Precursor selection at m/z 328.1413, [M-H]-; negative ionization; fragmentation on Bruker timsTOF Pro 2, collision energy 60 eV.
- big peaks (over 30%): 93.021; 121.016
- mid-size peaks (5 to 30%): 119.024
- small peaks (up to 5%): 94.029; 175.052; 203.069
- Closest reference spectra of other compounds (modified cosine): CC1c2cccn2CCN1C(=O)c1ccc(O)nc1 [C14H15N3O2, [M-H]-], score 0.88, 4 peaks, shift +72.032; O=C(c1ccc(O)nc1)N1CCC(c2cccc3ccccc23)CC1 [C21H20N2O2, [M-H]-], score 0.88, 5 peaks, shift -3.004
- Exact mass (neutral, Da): 329.1488
- What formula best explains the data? C16H19N5O3
- From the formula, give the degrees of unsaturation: 10
- What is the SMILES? CN1CCN(C(=O)c2ccc(O)nc2)CC1c1nc(C2CC2)no1
